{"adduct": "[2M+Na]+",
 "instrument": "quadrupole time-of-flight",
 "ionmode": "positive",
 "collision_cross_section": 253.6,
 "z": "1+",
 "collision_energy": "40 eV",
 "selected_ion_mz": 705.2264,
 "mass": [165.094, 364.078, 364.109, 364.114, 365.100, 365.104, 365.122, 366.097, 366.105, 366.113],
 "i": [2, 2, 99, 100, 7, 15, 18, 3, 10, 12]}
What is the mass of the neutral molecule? 341.1198
Assigned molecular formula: C18H19N3O2S
Tentative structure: Cc1oc(-c2ccsc2)nc1CN(C)CC(=O)Nc1ccccc1
